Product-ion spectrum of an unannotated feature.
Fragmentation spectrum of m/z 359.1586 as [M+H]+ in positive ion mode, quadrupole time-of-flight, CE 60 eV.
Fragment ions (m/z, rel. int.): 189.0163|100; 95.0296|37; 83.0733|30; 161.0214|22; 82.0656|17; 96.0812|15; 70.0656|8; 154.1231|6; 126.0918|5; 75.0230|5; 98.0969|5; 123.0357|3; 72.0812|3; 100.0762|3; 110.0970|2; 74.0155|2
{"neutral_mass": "358.1504", "precursor_ion": "C17H22F3N2O3+", "formula": "C17H21F3N2O3", "rdbe": "7", "name": "N-[1-(oxolan-3-yl)piperidin-4-yl]-4-(trifluoromethoxy)benzamide", "smiles": "O=C(NC1CCN(C2CCOC2)CC1)c1ccc(OC(F)(F)F)cc1"}
